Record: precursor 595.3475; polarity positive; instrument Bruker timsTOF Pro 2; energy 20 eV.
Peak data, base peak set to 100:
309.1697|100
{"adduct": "[2M+Na]+", "formula": "C16H22N4O"}
